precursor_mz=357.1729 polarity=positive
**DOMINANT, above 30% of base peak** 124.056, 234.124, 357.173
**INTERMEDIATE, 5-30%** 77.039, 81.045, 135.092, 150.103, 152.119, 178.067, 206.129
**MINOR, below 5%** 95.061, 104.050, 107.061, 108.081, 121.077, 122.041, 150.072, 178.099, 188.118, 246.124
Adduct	[M+H]+
Formula	C19H21FN4O2
Fragments	234.124 C12H16N3O2+; 178.067 C10H9FNO+; 152.119 C8H14N3+; 124.056 C7H7FN+; 77.039 C6H5+
Smiles	O=C(C1CC(=O)N(c2ccccc2F)C1)N1CCC(c2ccn[nH]2)CC1
Instrument	Bruker timsTOF Pro 2
Collision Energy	20/40/60 eV combined
Ccs	176.6
